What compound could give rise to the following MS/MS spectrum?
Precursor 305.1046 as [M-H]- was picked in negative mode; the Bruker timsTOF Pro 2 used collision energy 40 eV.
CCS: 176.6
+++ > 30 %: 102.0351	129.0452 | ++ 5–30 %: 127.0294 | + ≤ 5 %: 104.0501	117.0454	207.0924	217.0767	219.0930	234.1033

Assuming [M-H]-, what neutral mass results? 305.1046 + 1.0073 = 306.1119 Da.
Q: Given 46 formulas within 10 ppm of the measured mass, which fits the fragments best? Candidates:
C17H14N4O2 +0.7 ppm, 100%
C14H15FN4O3 -3.1 ppm, 100%
C15H19N2O3P -4.7 ppm, 99%
C16H19ClN2O2 -5.3 ppm, 98%
Result: C17H14N4O2 (+0.7 ppm, RDBE 13). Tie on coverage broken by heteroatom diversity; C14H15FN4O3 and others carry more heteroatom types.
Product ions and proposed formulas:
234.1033 C15H12N3-, loss of C2HNO2
129.0452 C8H5N2-, loss of C9H8N2O2
127.0294 C8H3N2-, loss of C9H10N2O2
102.0351 C7H4N-, loss of C10H9N3O2
Fragment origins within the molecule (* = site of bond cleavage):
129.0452 *c1cnc2ccccc2n1
127.0294 *c1cnc2ccccc2n1
102.0351 *NC(*)c1ccccc1
Top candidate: 2-phenyl-2-[(quinoxalin-2-yl)formamido]acetamide, C17H14N4O2, SMILES NC(=O)C(NC(=O)c1cnc2ccccc2n1)c1ccccc1
